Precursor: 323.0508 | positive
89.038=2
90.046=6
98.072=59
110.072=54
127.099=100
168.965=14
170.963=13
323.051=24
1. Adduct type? [M+H]+
2. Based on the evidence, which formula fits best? C13H15BrN4O
3. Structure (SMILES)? Cc1nnc(CNC(=O)Cc2cccc(Br)c2)n1C
4. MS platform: Bruker timsTOF Pro 2
5. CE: 20/40/60 eV combined
6. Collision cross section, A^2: 166.7
